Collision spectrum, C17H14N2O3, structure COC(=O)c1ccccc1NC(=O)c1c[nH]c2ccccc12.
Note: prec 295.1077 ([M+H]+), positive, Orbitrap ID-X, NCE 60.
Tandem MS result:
strong (>30%): 144.045
medium (5-30%): 116.050 89.039
